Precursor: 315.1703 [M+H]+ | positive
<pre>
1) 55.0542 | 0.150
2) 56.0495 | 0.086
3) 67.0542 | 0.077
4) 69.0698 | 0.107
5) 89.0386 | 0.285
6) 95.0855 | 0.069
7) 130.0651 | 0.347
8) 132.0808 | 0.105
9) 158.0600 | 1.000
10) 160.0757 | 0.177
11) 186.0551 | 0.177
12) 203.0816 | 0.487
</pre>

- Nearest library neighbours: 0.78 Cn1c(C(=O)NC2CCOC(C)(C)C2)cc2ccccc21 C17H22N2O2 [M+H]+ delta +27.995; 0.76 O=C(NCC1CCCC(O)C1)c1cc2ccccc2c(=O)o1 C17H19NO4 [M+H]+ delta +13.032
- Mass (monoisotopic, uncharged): 314.1630
- Candidate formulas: C18H22N2O3 (-0.1 ppm), C10H24ClFN6O2 (-1.0 ppm), C11H19FN8O2 (+4.8 ppm); 17 CHNOPSFCl formulas within 5 ppm
- Assigned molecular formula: C18H22N2O3
- MS2 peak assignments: 203.0816 C11H11N2O2+, 186.0551 C11H8NO2+, 160.0757 C10H10NO+, 158.0600 C10H8NO+, 132.0808 C9H10N+, 130.0651 C9H8N+, 69.0698 C5H9+, 55.0542 C4H7+
- Functional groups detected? amide; benzene ring; pyridine
- Best-matching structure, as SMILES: Cn1c(=O)cc(C(=O)NC2CCOC(C)(C)C2)c2ccccc21
- Which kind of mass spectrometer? Orbitrap ID-X
- Collision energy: NCE 60%
